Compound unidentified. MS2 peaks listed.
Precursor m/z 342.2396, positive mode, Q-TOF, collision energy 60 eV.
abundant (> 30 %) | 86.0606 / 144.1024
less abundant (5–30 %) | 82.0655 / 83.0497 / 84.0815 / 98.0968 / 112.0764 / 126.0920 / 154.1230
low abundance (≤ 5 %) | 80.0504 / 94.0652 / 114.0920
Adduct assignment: [M+H]+. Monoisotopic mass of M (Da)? 341.2315. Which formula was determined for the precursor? C17H32N3O4+. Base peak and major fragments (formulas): 144.1024 C7H14NO2+, 112.0764 C6H10NO+, 86.0606 C4H8NO+. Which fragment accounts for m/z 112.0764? C6H10NO+. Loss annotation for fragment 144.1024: C10H18N2O2. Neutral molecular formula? C17H31N3O4. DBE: 4. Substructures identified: amide, lactam, alcohol, methoxy, tertiary amine, pyrrolidine. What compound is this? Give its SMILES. COC1CC(CO)N(CC(=O)NCCCN2CCCCCC2=O)C1.
